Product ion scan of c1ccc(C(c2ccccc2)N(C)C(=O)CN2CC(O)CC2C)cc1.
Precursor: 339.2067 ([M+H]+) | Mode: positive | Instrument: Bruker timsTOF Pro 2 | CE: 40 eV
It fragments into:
30-100%	167.0863
5-30%	114.0921 152.0630 165.0706 166.0773
